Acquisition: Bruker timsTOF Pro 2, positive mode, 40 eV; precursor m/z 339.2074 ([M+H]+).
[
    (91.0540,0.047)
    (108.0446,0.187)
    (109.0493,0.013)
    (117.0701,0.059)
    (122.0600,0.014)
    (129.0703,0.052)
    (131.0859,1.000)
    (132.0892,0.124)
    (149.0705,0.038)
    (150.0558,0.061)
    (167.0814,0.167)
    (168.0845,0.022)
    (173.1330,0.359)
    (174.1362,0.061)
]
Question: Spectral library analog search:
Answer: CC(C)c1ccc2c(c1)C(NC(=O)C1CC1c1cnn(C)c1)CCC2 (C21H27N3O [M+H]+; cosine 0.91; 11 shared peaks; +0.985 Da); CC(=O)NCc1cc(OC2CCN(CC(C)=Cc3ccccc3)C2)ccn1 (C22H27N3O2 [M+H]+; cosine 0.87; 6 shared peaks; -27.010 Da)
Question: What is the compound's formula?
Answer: C21H26N2O2
Question: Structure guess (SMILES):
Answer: C1(NC(=O)CCc2ccc(=O)[nH]c2)CCCc2ccc(C(C)C)cc21
